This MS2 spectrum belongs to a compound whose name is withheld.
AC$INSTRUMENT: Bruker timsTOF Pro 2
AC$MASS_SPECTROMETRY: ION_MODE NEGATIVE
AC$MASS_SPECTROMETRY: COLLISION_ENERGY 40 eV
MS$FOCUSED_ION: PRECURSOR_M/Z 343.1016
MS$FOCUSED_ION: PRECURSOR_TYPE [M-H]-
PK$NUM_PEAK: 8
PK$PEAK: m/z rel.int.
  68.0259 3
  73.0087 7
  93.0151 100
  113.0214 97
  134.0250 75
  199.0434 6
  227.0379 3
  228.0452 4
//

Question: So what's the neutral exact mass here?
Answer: 344.1085
Question: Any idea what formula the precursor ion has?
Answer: C17H13F2N4O2-
Question: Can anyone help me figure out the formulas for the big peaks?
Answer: 134.0250 C7H4NO2-, 113.0214 C6H3F2-, 93.0151 C6H2F-, 73.0087 C6H-
Question: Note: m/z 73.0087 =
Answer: C6H-
Question: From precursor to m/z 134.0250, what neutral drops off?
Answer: C10H9F2N3
Question: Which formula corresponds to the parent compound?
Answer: C17H14F2N4O2
Question: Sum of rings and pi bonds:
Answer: 12
Question: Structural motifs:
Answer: amide; benzene ring; aryl fluoride
Question: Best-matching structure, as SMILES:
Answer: O=C(Nc1cccc(OCCn2cncn2)c1)c1ccc(F)cc1F
